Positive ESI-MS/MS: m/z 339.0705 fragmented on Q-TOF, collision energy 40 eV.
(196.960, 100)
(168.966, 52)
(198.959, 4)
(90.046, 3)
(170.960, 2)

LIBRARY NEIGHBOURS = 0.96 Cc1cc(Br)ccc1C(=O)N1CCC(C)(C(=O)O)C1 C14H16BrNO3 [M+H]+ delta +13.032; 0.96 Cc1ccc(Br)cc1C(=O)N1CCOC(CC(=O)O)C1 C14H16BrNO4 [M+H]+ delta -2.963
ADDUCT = [M+H]+
FORMULA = C15H19BrN2O2
PRECURSOR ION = C15H20BrN2O2+
FRAGMENTS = 196.960 C8H6BrO+, 168.966 C7H6Br+, 90.046 C7H6+
GROUPS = amide, benzene ring, piperazine, aryl bromide
SMILES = CCC(=O)N1CCN(C(=O)c2cc(C)cc(Br)c2)CC1
